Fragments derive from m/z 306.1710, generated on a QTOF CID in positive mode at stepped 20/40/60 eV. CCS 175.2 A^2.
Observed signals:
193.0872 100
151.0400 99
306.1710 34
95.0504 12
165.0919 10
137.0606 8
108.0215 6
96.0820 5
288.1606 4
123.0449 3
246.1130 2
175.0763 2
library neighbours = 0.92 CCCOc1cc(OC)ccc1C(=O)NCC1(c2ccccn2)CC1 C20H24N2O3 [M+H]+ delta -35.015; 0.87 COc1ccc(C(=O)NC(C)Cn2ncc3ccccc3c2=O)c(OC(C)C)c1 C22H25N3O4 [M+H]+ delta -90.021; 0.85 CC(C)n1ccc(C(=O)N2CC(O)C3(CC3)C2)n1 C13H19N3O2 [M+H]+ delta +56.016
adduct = [M+H]+
formula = C17H23NO4
smiles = CCCOc1cc(OC)ccc1C(=O)N1CC(O)C2(CC2)C1
